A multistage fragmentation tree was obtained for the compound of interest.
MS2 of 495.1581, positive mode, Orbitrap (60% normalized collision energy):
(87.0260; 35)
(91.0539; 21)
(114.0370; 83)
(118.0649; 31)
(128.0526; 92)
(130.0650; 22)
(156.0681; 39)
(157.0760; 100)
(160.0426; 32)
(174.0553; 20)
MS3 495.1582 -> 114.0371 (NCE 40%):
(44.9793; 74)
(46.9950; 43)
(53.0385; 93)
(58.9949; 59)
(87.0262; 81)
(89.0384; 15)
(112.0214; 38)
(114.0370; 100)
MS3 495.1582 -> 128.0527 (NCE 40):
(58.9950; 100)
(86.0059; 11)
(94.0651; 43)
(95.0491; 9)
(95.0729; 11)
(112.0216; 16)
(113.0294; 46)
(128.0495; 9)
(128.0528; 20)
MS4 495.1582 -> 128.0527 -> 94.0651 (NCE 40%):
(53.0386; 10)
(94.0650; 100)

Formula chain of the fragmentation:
C26H27N2O6S+ -(C21H19NO6)-> C5H8NS+
C26H27N2O6S+ -(C20H17NO6)-> C6H10NS+ -(H2S)-> C6H8N+
adduct	[M+H]+
formula	C26H26N2O6S
class	Amino acids, peptides, and analogues
smiles	CC1(C)SC2C(NC(=O)C(C(=O)Oc3ccc4c(c3)CCC4)c3ccccc3)C(=O)N2C1C(=O)O
name	Carindacillin
